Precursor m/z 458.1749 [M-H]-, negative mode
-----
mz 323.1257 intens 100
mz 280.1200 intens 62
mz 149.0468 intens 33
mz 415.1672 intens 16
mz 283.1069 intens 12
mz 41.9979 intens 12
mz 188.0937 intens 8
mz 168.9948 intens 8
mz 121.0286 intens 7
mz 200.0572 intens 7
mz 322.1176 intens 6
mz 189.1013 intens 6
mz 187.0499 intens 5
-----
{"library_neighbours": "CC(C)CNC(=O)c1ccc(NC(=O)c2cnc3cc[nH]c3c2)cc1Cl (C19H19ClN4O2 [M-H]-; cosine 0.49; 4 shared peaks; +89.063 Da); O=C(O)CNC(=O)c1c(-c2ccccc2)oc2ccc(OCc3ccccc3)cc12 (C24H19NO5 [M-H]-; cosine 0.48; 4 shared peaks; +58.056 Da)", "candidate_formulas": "C23H29N3O5S (-1.3 ppm), C16H31F5NO6P (+2.7 ppm), C14H28F2N7O6P (+3.3 ppm), C17H34ClN3O7S (+3.4 ppm); 106 CHNOPSFCl formulas within 5 ppm", "formula": "C23H29N3O5S", "precursor_ion": "C23H28N3O5S-", "fragments": "415.1672 C22H27N2O4S-, 121.0286 C7H5O2-, 41.9979 CNO-", "groups": "amide; aniline nitrogen; sulfonamide; benzene ring; pyrrolidine", "smiles": "CC(C)CCOc1ccc(S(=O)(=O)Nc2ccc(C(=O)N3CCCC3)cc2)cc1C(N)=O", "instrument": "Orbitrap ID-X", "collision_energy": "NCE 45"}
